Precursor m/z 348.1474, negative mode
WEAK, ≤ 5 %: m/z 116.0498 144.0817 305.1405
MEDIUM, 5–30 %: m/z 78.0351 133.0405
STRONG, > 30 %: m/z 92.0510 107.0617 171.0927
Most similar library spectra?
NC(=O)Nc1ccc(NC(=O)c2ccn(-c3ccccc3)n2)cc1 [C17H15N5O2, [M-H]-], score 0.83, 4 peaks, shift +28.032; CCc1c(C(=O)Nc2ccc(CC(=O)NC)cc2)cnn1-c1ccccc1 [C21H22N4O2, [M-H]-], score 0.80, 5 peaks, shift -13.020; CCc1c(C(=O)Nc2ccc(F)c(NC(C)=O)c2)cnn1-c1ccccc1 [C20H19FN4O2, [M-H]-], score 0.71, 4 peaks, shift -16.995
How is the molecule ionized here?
[M-H]-
Possible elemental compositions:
C16H28FNO2S2 (+0.4 ppm), C19H19N5O2 (+2.3 ppm), C10H22F3N5O5 (-7.5 ppm); 54 CHNOPSFCl formulas within 10 ppm
State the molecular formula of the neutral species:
C19H19N5O2
List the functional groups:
amide; urea; benzene ring; pyrazole
Compound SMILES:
CCc1c(C(=O)Nc2cccc(NC(N)=O)c2)cnn1-c1ccccc1
MS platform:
Bruker timsTOF Pro 2
Energy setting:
40 eV
Collision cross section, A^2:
191.4
